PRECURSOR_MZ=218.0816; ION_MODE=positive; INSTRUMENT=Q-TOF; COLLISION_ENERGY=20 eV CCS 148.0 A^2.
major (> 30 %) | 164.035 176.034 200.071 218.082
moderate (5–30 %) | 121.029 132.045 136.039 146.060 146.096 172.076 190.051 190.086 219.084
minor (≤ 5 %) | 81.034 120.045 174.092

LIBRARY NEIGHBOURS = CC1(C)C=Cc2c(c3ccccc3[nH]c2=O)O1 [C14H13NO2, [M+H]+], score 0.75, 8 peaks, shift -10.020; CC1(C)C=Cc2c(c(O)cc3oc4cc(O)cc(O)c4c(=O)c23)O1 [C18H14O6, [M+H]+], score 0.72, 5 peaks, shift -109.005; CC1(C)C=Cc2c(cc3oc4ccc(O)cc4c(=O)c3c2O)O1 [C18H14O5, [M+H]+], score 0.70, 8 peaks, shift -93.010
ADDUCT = [M+H-CH3OH]+
FORMULA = C13H15NO4
PRECURSOR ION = C12H12NO3+
NEUTRAL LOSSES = H2O (water) to 200.071
SMILES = COC(C(=O)Nc1cccc(C(=O)O)c1)C1CC1
